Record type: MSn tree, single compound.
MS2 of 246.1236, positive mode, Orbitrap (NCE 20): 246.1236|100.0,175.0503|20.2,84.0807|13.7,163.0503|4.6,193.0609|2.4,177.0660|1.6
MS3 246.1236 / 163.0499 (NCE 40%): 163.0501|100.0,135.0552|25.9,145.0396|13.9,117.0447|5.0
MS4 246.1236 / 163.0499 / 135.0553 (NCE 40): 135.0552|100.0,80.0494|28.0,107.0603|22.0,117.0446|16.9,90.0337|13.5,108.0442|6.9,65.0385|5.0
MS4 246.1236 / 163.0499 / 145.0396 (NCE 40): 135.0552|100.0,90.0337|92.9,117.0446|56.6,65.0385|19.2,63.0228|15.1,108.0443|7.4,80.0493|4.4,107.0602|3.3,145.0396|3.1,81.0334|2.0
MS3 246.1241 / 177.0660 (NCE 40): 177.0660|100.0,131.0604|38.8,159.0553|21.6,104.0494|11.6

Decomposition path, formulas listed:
C13H16N3O2+, minus C5H9N gives C8H7N2O2+, minus CO gives C7H7N2O+
C13H16N3O2+, minus C5H9N gives C8H7N2O2+, minus H2O gives C8H5N2O+
C13H16N3O2+, minus C4H7N gives C9H9N2O2+
ADDUCT	[M+H]+
FORMULA	C13H15N3O2
SMILES	O=C(O)c1cccn2cc(CN3CCCC3)nc12
